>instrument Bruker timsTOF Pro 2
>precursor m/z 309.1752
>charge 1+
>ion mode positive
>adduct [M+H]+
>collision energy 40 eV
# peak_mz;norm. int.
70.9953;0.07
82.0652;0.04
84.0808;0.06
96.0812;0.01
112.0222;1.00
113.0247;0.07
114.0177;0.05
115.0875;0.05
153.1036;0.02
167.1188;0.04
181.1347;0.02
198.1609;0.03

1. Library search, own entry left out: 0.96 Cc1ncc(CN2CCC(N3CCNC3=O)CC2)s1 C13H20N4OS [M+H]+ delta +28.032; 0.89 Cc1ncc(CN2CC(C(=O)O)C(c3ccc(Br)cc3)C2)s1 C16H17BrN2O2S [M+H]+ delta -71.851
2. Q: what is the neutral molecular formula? C15H24N4OS
3. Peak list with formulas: 115.0875 C5H11N2O+; 112.0222 C5H6NS+; 84.0808 C5H10N+
4. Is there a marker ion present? 84.0808 = tetrahydropyridinium (piperidine type)
5. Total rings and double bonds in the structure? 6
6. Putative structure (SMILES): CCN1CCN(C2CCN(Cc3cnc(C)s3)CC2)C1=O
